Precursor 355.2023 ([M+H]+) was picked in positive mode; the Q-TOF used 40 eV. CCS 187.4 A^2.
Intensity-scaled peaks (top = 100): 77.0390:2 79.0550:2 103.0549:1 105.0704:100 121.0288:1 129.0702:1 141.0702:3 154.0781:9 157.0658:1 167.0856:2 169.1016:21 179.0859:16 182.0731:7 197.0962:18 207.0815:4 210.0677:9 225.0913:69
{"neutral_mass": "354.1943", "diagnostic_ions": "77.0390 = phenyl", "formula": "C21H26N2O3", "smiles": "Cc1cccc(COc2cccc(C(=O)N3CC(O)C(N(C)C)C3)c2)c1"}
